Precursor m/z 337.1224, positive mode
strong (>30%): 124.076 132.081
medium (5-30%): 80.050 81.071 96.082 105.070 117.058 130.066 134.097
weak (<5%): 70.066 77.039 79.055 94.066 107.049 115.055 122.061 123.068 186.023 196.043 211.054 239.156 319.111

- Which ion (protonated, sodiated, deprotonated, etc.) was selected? [M+H]+
- What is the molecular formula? C16H20N2O4S
- Annotated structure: O=C(O)C1CC2CCC1N2S(=O)(=O)N1CCc2ccccc2C1
- MS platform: Bruker timsTOF Pro 2
- Collision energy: 40 eV
- CCS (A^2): 169.3
